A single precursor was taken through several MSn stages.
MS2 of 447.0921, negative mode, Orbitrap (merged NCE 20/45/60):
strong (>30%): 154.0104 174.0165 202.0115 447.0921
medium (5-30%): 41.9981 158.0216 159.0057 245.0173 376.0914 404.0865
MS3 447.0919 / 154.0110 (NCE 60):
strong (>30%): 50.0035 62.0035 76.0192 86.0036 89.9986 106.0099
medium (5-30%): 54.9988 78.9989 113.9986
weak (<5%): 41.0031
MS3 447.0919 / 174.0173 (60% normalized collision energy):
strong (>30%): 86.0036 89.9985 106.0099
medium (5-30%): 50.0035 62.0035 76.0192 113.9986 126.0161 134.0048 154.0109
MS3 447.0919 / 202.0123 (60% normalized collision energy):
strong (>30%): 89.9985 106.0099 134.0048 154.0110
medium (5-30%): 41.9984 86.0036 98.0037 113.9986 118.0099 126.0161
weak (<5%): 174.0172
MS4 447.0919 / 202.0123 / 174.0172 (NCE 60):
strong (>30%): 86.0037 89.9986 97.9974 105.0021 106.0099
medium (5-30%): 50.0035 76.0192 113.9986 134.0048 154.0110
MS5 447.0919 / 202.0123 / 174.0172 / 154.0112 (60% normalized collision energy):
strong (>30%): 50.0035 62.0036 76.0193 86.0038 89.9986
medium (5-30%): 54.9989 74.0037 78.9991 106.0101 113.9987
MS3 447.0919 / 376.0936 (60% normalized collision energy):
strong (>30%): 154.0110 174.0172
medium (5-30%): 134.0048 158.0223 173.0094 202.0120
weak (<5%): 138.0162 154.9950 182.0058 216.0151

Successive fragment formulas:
C20H14F3N4O5-, minus C13H12FN3O4 gives C7H2F2NO-
C20H14F3N4O5-, minus C13H11N3O4 gives C7H3F3NO-
C20H14F3N4O5-, minus C12H11N3O3 gives C8H3F3NO2-, minus CO gives C7H3F3NO-, minus FH gives C7H2F2NO-
- Determine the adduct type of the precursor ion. [M-H]-
- What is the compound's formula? C20H15F3N4O5
- Inferred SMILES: CC1(c2ccc(CNC(=O)c3cc4c(C(F)(F)F)cc(=O)[nH]c4o3)cc2)NC(=O)NC1=O
